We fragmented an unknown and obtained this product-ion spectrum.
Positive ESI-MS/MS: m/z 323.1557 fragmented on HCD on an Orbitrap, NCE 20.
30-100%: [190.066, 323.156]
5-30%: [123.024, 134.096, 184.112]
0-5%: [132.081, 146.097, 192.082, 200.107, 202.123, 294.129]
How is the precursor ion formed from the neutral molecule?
[M+H]+
What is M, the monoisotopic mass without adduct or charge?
322.1481
Annotation, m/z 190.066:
C11H9FNO+
Elemental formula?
C20H19FN2O
What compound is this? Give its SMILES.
O=C(NCC#CCN1CCc2ccccc2C1)c1cccc(F)c1
